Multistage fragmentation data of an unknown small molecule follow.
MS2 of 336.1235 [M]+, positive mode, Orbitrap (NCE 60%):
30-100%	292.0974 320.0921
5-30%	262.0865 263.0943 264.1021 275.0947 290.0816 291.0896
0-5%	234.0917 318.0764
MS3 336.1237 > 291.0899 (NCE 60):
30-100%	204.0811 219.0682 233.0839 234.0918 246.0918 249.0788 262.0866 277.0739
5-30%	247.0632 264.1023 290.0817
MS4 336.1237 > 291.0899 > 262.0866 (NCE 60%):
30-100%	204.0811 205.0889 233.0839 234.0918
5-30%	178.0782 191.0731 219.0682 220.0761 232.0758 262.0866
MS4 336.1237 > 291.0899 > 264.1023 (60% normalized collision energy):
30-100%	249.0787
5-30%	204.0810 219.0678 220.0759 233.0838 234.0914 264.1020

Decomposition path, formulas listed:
C20H18NO4+ -(C2H5O)-> C18H13NO3+ -(CHO)-> C17H12NO2+
What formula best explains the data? C20H18NO4+
What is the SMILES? COc1cc2c(cc1OC)-c1cc3ccc4c(c3c[n+]1CC2)OCO4
Proposed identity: Epiberberine
Most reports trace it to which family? Ranunculaceae
